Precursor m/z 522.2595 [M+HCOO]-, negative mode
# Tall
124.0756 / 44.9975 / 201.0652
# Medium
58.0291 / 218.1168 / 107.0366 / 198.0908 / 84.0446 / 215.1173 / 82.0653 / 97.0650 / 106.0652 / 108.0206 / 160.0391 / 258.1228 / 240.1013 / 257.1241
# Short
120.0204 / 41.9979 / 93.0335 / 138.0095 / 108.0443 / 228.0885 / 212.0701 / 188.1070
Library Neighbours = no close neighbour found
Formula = C28H35N3O4
Fragments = 218.1168 C13H16NO2-; 124.0756 C7H10NO-; 58.0291 C2H4NO-
Rdbe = 13
Class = Benzoic acids and derivatives
Groups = amide; methoxy; benzene ring; piperidine
Smiles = COc1ccc(C(=O)N(C2CCCC2)C2(C(=O)NCc3ccccc3)CCN(C(C)=O)CC2)cc1
Name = 1-ACETYL-N-BENZYL-4-(N-CYCLOPENTYL4-METHOXYBENZAMIDO)PIPERIDINE-4-CARBOXAMIDE
Instrument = Orbitrap ID-X
Collision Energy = 60% (normalized)
